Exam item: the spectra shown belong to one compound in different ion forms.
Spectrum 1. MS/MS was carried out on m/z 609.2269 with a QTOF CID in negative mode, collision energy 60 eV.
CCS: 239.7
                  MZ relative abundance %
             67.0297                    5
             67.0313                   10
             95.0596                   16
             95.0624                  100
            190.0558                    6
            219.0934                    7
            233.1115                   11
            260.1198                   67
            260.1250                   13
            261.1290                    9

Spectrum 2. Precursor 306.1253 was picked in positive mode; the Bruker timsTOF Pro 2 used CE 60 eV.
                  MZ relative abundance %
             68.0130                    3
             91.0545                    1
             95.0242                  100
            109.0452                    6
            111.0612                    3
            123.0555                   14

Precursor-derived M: 305.1171 from 609.2269 as [2M-H]-, 305.1180 from 306.1253 as [M+H]+.
Q: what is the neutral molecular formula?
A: C15H16FN3O3
Q: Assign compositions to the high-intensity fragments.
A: from the [2M-H]- precursor, 95.0596 C5H7N2-; 67.0297 C3H3N2-
Q: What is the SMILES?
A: CCn1cc(C(=O)NC(C(=O)O)c2ccc(F)c(C)c2)cn1
